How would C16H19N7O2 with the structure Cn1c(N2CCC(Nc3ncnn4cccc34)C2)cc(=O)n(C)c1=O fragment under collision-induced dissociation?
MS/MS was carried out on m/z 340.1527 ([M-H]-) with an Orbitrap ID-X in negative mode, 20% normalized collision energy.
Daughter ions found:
41.014 [3]
91.030 [12] = C5H3N2-
133.051 [39] = C6H5N4-
154.062 [10] = C6H8N3O2-
173.083 [32] = C9H9N4-
179.057 [3]
185.083 [7] = C10H9N4-
191.093 [3] = C9H11N4O-
248.115 [2]
298.130 [5]
340.152 [100] = C16H18N7O2-
